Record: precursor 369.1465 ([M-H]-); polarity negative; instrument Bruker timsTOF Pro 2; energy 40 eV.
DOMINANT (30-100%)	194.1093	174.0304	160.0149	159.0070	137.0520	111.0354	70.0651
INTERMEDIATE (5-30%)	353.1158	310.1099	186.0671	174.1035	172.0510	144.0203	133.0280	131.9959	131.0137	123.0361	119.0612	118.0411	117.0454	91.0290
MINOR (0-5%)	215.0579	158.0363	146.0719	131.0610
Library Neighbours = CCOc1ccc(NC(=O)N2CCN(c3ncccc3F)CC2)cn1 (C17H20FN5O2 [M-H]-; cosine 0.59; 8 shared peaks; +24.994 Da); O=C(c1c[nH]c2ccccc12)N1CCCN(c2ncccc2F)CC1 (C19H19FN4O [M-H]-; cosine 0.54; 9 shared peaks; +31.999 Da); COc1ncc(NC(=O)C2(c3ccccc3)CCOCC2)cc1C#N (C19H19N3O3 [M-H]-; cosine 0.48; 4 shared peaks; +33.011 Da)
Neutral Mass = 370.1554
Formula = C18H19FN6O2
Fragments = 194.1093 C10H13FN3-, 174.1035 C10H12N3-, 174.0304 C8H4N3O2-, 172.0510 C9H6N3O-, 160.0149 C7H2N3O2-, 137.0520 C7H6FN2-, 111.0354 C5H4FN2-, 70.0651 C4H8N-
Name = N-(5-cyano-6-methoxypyridin-3-yl)-4-(3-fluoropyridin-2-yl)-1,4-diazepane-1-carboxamide
Smiles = c1nc(OC)c(C#N)cc1NC(=O)N1CCCN(c2ncccc2F)CC1
